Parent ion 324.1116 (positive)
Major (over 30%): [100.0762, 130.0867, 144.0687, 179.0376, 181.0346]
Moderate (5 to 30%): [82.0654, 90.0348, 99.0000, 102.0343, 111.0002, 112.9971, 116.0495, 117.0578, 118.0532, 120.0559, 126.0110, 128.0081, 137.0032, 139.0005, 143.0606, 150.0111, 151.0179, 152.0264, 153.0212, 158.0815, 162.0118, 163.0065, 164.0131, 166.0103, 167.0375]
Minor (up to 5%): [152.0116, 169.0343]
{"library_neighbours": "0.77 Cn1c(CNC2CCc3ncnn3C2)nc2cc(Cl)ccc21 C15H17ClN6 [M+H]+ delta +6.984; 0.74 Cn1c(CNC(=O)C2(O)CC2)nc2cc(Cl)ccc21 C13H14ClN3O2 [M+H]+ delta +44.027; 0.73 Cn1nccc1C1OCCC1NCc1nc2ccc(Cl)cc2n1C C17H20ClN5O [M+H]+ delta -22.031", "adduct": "[M+H]+", "formula": "C15H18ClN3O3", "rdbe": "8", "name": "methyl 1-[(5-chloro-1-methyl-1H-1,3-benzodiazol-2-yl)methyl]-4-hydroxypyrrolidine-2-carboxylate", "smiles": "n1c(CN2CC(O)CC2C(=O)OC)n(C)c2ccc(Cl)cc12", "instrument": "Bruker timsTOF Pro 2", "collision_energy": "60 eV", "ccs": "174.9"}
